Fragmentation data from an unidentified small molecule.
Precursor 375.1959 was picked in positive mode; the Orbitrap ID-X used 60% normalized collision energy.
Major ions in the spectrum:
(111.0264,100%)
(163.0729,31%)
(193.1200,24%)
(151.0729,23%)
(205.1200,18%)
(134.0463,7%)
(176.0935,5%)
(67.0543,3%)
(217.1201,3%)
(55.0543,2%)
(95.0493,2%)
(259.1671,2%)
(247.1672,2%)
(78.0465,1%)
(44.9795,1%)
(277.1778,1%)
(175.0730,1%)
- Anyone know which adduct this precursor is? [M+H]+
- Monoisotopic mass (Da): 374.1889
- Fragment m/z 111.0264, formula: C6H7S+
- Neutral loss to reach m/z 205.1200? C9H14OS
- MolecularFormula: C18H26N6OS
- How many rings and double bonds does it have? 9
- Structure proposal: CCCn1cnc2c(NCc3ccc(C)s3)nc(NC(CC)CO)nc21
- Which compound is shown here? GV-58
